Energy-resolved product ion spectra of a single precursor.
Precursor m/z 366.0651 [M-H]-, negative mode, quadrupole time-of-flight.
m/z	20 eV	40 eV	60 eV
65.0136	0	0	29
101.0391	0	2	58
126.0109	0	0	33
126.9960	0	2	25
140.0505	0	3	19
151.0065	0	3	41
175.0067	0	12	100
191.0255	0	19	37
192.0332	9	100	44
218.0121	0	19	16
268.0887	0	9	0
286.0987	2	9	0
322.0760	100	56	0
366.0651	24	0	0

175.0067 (C9H4ClN2-) becomes the base peak at high energy, while 322.0760 (C18H13ClN3O-) holds that role at low energy.
FRAGMENTS: 322.0760 C18H13ClN3O-; 218.0121 C10H5ClN3O-; 192.0332 C9H7ClN3-; 175.0067 C9H4ClN2-; 101.0391 C8H5-; 65.0136 C3HN2-
FORMULA: C19H14ClN3O3
SMILES: O=C1OC(C(=O)Nc2ccnn2-c2ccc(Cl)cc2)Cc2ccccc21
NAME: N-[1-(4-chlorophenyl)-1H-pyrazol-5-yl]-1-oxo-3,4-dihydro-1H-2-benzopyran-3-carboxamide
